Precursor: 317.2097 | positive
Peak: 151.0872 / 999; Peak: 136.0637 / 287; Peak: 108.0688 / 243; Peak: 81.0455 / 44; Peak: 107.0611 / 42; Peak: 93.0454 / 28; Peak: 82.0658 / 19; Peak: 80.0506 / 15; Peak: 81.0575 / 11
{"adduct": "[M+H]+", "neutral_mass": "316.2012", "candidate_formulas": "C13H25FN6O2 (+0.4 ppm), C8H26ClFN10 (+3.1 ppm), C16H24N6O (+4.0 ppm), C13H28N6OS (-6.7 ppm), C17H29FO4 (-8.1 ppm); 16 CHNOPSFCl formulas within 10 ppm", "formula": "C16H24N6O", "groups": "amide; piperidine; pyrazole", "smiles": "Cc1nc(C2CCCCN2C(=O)c2cc(C(C)C)n(C)n2)n[nH]1", "instrument": "Bruker timsTOF Pro 2", "collision_energy": "60 eV", "ccs": "178.5"}
